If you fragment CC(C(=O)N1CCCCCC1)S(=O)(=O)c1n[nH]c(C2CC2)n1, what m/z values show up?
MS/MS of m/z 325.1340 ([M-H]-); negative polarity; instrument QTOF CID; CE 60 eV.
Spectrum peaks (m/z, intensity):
m/z = 66.0103,78.0347,83.0254,107.0488,108.0568,133.0629,134.0717,135.0420,145.0633,146.0723,162.0675,178.0626
Intensity = 24,2,13,4,38,6,30,5,2,100,9,15
Collision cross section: 178.1
